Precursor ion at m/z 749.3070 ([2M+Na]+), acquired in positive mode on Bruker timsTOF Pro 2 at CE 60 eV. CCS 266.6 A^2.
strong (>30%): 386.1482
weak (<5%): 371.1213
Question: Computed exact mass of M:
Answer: 363.1583
Question: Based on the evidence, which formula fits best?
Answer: C21H21N3O3
